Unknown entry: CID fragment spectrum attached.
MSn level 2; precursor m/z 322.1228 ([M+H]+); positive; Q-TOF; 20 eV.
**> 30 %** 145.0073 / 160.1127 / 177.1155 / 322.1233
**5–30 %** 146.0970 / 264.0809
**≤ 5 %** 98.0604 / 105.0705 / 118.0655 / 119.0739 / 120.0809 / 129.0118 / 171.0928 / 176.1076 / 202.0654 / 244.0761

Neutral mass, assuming [M+H]+: 322.1228 - 1.0073 = 321.1155 Da.
10 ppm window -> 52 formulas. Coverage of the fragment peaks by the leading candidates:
C15H19N3O3S +2.5 ppm, 100%
C13H21FNO5P +4.3 ppm, 100%
C9H20N7O2PS +5.7 ppm, 100%
Product-ion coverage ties C15H19N3O3S with C13H21FNO5P; formula assigned as C15H19N3O3S (+2.5 ppm, RDBE 8).
Candidate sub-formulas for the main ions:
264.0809 C12H14N3O2S+, loss of C3H6O
177.1155 C11H15NO+, loss of C4H5N2O2S
160.1127 C11H14N+, loss of C4H6N2O3S
146.0970 C10H12N+, loss of C5H8N2O3S
145.0073 C4H5N2O2S+, loss of C11H15NO
The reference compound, CC1COC(c2ccccc2)CN1S(=O)(=O)c1cnn(C)c1, has the formula C15H19N3O3S.
